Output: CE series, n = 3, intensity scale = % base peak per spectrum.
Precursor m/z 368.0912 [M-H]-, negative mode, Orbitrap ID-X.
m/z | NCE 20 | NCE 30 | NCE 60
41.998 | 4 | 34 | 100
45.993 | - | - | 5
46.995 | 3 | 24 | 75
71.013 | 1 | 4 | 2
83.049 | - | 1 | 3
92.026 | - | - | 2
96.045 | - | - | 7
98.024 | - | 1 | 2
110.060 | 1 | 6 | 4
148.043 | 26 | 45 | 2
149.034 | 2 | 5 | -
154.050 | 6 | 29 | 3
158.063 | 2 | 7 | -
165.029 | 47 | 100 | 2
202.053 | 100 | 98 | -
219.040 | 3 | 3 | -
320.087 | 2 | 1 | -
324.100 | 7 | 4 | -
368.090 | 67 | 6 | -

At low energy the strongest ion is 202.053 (C8H12NO3S-), but at high energy 41.998 (CNO-) outgrows it.
Which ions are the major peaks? 202.053 C8H12NO3S-, 165.029 C7H5N2O3-, 154.050 C7H8NO3-, 148.043 C5H10NO2S-, 46.995 CH3S-, 41.998 CNO-. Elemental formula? C15H19N3O6S. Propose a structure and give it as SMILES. c1cc([N+](=O)[O-])ccc1C(=O)NCCC(=O)NC(CCSC)C(=O)O.
